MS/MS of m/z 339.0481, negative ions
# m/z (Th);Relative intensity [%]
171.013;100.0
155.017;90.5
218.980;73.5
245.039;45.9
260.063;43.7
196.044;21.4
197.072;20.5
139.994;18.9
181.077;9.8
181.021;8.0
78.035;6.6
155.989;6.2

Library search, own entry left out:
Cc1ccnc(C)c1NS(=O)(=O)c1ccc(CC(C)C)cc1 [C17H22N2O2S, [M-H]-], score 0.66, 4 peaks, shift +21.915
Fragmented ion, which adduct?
[M-H]-
Formula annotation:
C14H16N2O4S2
Precursor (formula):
C14H15N2O4S2-
The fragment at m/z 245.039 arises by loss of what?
C2H6O2S
Identify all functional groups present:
sulfone; sulfonamide; benzene ring; pyridine
Candidate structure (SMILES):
CC(NS(=O)(=O)c1ccc(S(C)(=O)=O)cc1)c1cccnc1
Instrument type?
Bruker timsTOF Pro 2
CE:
40 eV
CCS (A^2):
172.6
